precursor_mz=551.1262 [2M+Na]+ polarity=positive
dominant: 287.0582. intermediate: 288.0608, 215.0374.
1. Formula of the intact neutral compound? C11H12N4O2S
2. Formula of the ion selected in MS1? C22H24N8NaO4S2+
3. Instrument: Bruker timsTOF Pro 2
4. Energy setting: 40 eV
5. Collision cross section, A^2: 209.1
